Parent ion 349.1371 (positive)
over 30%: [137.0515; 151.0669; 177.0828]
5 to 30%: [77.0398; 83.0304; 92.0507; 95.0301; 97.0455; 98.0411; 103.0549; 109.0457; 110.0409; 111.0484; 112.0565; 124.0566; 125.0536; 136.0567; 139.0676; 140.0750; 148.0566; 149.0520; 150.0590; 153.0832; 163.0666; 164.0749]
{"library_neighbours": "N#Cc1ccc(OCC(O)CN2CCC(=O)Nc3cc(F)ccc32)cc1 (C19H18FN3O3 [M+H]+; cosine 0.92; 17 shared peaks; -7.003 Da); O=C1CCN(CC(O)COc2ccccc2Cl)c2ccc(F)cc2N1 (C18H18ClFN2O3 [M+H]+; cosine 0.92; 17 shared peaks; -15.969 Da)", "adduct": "[M+H]+", "candidate_formulas": "C13H22ClFN6S (-0.3 ppm), C18H18F2N2O3 (+3.7 ppm), C10H26Cl2N6OS (+9.3 ppm), C11H26Cl2N4O4 (-9.4 ppm); 86 CHNOPSFCl formulas within 10 ppm", "formula": "C18H18F2N2O3", "fragments": "177.0828 C10H10FN2+; 163.0666 C9H8FN2+; 151.0669 C8H8FN2+; 150.0590 C8H7FN2+; 111.0484 C6H6FN+", "smiles": "O=C1CCN(CC(O)COc2ccc(F)cc2)c2ccc(F)cc2N1", "instrument": "Bruker timsTOF Pro 2", "collision_energy": "60 eV", "ccs": "178.2"}
